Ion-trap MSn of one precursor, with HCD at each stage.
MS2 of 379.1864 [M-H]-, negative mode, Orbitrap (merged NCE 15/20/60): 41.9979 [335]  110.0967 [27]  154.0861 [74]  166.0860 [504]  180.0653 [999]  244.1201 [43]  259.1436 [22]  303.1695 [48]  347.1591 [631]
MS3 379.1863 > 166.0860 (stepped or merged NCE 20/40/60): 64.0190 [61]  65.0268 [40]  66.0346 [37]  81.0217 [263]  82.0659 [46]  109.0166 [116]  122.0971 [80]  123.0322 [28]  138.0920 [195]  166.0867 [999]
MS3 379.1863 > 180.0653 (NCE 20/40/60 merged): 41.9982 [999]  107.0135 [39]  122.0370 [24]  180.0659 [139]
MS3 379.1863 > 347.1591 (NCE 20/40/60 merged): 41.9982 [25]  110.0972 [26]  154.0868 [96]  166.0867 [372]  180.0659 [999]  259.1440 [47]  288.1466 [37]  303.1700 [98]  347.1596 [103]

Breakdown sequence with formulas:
C19H27N2O6- -(C10H17NO3)-> C9H10NO3-
C19H27N2O6- -(CH4O)-> C18H23N2O5-
Deduce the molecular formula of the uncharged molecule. C19H28N2O6. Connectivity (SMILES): COC(=O)C(CC(C)C)NC(=O)CCNC(=O)c1ccc(OC)c(OC)c1.
